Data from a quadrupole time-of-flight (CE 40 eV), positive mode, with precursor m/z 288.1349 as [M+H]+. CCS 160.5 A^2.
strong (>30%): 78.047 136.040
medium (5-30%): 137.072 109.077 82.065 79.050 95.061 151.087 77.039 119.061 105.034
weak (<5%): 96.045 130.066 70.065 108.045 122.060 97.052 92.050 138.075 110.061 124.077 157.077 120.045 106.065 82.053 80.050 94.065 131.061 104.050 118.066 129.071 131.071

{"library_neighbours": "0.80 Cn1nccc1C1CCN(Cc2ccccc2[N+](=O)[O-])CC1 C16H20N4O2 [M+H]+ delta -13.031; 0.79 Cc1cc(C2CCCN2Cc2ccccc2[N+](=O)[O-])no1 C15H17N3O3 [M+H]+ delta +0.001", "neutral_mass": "287.1270", "candidate_formulas": "C10H20F3N3OS (-1.0 ppm), C15H17N3O3 (+2.2 ppm), C7H22ClN7OS (-6.6 ppm); 28 CHNOPSFCl formulas within 10 ppm", "formula": "C15H17N3O3", "diagnostic_ions": "77.039 = phenyl", "smiles": "Cc1cc(CN(Cc2ccccc2[N+](=O)[O-])C2CC2)no1"}
